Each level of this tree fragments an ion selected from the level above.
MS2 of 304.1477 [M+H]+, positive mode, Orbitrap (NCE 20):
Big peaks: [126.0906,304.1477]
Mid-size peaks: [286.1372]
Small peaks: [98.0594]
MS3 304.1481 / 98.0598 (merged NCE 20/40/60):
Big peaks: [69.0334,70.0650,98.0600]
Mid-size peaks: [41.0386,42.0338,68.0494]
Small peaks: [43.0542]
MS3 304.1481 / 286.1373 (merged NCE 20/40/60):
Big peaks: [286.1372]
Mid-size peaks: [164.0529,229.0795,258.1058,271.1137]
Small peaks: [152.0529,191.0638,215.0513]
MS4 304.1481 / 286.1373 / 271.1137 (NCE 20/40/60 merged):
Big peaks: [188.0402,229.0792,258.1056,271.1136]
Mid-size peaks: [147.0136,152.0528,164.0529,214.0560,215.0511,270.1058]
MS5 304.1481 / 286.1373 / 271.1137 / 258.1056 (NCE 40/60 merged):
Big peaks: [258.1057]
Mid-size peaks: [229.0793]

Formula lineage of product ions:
C16H22N3OS+, minus C11H14N2S gives C5H8NO+
C16H22N3OS+, minus H2O gives C16H20N3S+, minus CH3 gives C15H17N3S+, minus CH gives C14H16N3S+
{"formula": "C16H21N3OS", "smiles": "CCc1cccc2sc(NCCCN3CCCC3=O)nc12"}
